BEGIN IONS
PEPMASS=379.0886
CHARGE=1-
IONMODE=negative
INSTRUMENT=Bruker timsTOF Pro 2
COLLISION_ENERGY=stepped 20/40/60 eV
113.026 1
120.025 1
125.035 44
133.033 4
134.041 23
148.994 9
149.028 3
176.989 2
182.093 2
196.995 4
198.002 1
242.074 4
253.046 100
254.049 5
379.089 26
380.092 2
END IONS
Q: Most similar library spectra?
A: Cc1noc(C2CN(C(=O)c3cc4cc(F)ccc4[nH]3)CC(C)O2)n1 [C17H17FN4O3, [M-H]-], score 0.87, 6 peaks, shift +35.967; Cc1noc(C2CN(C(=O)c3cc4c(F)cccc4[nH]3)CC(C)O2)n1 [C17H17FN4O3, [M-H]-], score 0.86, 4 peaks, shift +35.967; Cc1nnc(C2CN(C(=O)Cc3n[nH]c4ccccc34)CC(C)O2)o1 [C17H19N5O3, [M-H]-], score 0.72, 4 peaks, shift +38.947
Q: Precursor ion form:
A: [M-H]-
Q: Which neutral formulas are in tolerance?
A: C16H17FN4O4S (+1.1 ppm), C11H20F4N4O2S2 (-1.3 ppm), C18H18ClFN2O4 (+5.2 ppm), C15H20F3N2O2PS (+6.2 ppm), C15H22Cl2F4O2 (+6.8 ppm); 163 CHNOPSFCl formulas within 10 ppm
Q: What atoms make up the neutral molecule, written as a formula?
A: C16H17FN4O4S
Q: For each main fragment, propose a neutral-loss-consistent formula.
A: 253.046 C11H10FN2O2S-; 134.041 C8H5FN-; 133.033 C5H9O2S-; 125.035 C5H5N2O2-
Q: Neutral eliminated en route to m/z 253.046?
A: C5H6N2O2
Q: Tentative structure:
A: C(#N)c1cc(F)ccc1CS(=O)(=O)N1CC(C)OC(c2nc(C)no2)C1
